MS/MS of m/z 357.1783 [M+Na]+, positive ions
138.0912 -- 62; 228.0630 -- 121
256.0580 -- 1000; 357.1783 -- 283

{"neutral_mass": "334.1893", "formula": "C18H26N2O4", "precursor_ion": "C18H26N2NaO4+", "class": "Amino acids, peptides, and analogues", "name": "proglumide", "smiles": "CCCN(CCC)C(=O)C(CCC(=O)O)NC(=O)c1ccccc1", "instrument": "Orbitrap ID-X", "collision_energy": "30% (normalized)"}
